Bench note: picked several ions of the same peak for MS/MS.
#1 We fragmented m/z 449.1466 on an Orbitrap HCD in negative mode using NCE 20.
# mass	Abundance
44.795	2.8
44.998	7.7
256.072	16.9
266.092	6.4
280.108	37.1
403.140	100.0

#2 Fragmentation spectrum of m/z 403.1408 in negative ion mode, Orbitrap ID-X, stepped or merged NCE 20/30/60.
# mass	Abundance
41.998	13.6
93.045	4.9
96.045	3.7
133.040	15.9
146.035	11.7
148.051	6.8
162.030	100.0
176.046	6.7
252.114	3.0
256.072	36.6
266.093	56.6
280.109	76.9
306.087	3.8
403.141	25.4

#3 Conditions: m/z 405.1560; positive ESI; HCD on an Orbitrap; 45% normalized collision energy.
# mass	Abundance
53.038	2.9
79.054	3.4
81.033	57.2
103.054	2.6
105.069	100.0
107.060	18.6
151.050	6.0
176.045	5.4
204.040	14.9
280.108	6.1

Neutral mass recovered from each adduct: 404.1484 from 449.1466 as [M+HCOO]-, 404.1481 from 403.1408 as [M-H]-, 404.1487 from 405.1560 as [M+H]+.
1. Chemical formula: C22H20N4O4
2. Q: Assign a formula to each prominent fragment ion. from the [M-H]- precursor, 280.109 C16H14N3O2-; 266.093 C15H12N3O2-; 162.030 C7H4N3O2-; 146.035 C7H4N3O-; 41.998 CNO-
3. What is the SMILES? O=C(Cn1c(=O)n(CCc2ccccc2)c(=O)c2ncccc21)NCc1ccco1
